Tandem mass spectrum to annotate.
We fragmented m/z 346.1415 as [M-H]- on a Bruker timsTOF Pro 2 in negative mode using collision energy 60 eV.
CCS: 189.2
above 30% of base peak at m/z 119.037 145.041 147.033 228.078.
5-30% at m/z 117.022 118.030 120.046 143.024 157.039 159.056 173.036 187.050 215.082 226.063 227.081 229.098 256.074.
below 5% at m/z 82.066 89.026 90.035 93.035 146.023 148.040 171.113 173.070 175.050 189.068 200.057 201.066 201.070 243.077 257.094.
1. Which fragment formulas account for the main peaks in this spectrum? 228.078 C12H10N3O2-; 147.033 C8H5NO2-; 119.037 C7H5NO-
2. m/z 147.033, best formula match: C8H5NO2-
3. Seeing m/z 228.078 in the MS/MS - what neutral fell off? C5H10O3
4. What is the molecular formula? C17H21N3O5
5. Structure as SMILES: CNC(=O)C1(COC)CCCN1C(=O)c1ccc2c(c1)OCC(=O)N2
6. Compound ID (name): 2-(methoxymethyl)-N-methyl-1-(3-oxo-3,4-dihydro-2H-1,4-benzoxazine-7-carbonyl)pyrrolidine-2-carboxamide
